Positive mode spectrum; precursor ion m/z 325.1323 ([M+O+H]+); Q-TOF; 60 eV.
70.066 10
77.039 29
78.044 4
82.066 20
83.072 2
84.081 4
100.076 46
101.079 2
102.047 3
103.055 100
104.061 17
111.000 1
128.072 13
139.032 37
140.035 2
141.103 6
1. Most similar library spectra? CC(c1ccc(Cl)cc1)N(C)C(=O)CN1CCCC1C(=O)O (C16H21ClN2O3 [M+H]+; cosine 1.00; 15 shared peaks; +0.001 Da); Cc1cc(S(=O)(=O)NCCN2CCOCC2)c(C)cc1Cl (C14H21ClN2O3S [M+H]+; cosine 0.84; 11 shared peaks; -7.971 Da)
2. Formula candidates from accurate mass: C13H22ClFN2O3 (-0.6 ppm), C14H20N4O2S (-1.9 ppm), C16H21ClN2O2 (+3.1 ppm), C12H19F3N4S (+6.0 ppm), C13H21FO7 (+9.7 ppm); 36 CHNOPSFCl formulas within 10 ppm
3. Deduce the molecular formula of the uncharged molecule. C14H20N4O2S
4. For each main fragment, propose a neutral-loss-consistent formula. 103.055 C8H7+, 82.066 C5H8N+, 77.039 C6H5+
5. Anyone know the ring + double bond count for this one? 7
6. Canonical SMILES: N#Cc1ccc(CN2CCCC(CNS(N)(=O)=O)C2)cc1
